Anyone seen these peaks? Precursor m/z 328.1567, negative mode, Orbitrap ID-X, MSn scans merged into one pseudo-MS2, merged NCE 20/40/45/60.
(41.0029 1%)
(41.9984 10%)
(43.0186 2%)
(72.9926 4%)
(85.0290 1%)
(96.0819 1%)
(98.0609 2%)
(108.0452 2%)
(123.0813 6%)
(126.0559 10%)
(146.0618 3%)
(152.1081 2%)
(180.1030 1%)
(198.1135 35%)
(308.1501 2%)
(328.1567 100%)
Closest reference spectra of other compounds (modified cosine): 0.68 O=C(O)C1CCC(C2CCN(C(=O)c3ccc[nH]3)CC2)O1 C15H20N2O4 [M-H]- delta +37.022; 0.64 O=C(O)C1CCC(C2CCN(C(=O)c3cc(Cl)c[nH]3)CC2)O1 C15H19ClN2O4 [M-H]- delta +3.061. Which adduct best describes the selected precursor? [M-H]-. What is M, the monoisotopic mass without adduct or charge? 329.1639. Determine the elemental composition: C16H24FNO5. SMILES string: O=C(O)C1CCC(C2CCN(C(=O)C3(F)CCOCC3)CC2)O1.
